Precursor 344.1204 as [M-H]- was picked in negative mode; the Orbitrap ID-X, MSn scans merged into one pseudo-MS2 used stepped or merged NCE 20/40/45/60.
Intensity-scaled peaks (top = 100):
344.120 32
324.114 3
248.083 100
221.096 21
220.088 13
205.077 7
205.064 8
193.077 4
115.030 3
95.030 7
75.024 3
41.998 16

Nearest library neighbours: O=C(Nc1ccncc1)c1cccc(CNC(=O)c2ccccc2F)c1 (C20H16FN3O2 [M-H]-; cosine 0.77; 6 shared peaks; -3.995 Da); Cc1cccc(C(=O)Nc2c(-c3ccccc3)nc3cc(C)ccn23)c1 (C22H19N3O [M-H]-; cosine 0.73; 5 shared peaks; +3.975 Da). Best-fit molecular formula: C21H16FN3O. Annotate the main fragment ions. 248.083 C15H10N3O-, 221.096 C14H11N3-, 220.088 C14H10N3-, 205.077 C14H9N2-, 205.064 C13H7N3-, 193.077 C13H9N2-, 95.030 C6H4F-, 41.998 CNO-. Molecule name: N-[4-(1H-benzimidazol-2-yl)-2-methylphenyl]-2-fluorobenzamide. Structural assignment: Cc1cc(-c2nc3ccccc3[nH]2)ccc1NC(=O)c1ccccc1F.
